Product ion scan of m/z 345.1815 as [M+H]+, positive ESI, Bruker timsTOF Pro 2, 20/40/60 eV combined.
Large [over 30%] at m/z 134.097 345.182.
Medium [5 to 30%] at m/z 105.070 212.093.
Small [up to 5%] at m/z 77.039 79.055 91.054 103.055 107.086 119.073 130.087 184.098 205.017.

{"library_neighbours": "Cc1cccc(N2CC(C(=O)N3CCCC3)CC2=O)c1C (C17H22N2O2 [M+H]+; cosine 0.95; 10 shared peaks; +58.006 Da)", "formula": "C19H24N2O4", "rdbe": "9", "smiles": "Cc1cccc(N2CC(C(=O)N3CCC(C(=O)O)CC3)CC2=O)c1C"}
